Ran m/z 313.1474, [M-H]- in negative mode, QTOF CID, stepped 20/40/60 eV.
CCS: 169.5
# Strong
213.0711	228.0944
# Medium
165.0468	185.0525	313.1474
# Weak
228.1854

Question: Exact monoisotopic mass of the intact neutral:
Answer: 314.1543
Question: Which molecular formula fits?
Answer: C17H19FN4O
Question: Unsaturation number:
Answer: 10
Question: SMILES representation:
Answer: Cc1cc(F)cc2c(N(C)CC(=O)NC(C)C)c(C#N)cnc12
